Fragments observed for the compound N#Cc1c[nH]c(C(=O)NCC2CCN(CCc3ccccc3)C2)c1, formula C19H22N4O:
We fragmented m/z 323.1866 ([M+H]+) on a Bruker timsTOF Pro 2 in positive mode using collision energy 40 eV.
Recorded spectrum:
abundant (over 30%) | 205.1706 [C13H21N2+], 188.1444 [C13H18N+], 105.0705 [C8H9+]
less abundant (5 to 30%) | 103.0549 [C8H7+]
low abundance (up to 5%) | 174.1290 [C12H16N+], 84.0812 [C5H10N+], 79.0549 [C6H7+], 77.0404 [C6H5+]
